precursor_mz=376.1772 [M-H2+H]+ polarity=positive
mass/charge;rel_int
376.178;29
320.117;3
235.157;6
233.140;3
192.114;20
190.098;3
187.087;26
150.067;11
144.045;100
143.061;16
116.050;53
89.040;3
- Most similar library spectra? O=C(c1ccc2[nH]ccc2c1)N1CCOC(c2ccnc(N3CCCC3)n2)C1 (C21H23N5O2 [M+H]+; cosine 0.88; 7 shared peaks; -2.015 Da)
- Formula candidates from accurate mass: C12H25FN9O2P (+0.8 ppm), C21H23N5O2 (+1.1 ppm), C17H32Cl2F3N (-2.2 ppm), C16H21F2N9 (-8.5 ppm); 60 CHNOPSFCl formulas within 10 ppm
- Top-ranked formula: C21H23N5O2
- Functional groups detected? amide, benzene ring, indole, morpholine, pyrrolidine, pyrimidine
- Any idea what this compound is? 7-{2-[2-(pyrrolidin-1-yl)pyrimidin-4-yl]morpholine-4-carbonyl}-1H-indole
- Top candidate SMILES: c1ccc2cc[nH]c2c1C(=O)N1CCOC(c2ccnc(N3CCCC3)n2)C1
- Instrument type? Bruker timsTOF Pro 2
- CE: 20/40/60 eV combined
- Collision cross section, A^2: 178.1
